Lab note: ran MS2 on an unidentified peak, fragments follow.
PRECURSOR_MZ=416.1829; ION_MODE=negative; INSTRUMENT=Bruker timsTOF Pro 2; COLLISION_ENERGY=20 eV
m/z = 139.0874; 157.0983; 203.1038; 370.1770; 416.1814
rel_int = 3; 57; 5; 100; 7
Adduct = [M+HCOO]-
Neutral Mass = 371.1845
Precursor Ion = C21H26N3O6-
Fragments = 370.1770 C20H24N3O4-; 157.0983 C7H13N2O2-; 139.0874 C7H11N2O-
Neutral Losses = CH2O2 (formic acid from the adduct) to 370.1770
Formula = C20H25N3O4
Rdbe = 10
Groups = amide; alcohol; methoxy; urea; benzene ring; pyrrolidine
Smiles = CNC(=O)CC1CN(C(=O)NCc2cc(OC)c3ccccc3c2)CC1O
